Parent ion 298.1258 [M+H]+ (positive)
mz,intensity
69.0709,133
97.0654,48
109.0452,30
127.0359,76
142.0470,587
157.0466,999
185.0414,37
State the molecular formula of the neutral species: C15H17F2NO3
What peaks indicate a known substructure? 109.0452 = fluorobenzyl
Candidate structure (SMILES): COC(=O)C(NC(=O)C1CCCC1)c1cc(F)ccc1F
Which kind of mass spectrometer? Bruker timsTOF Pro 2
Which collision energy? 40 eV
Collision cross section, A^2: 164.3
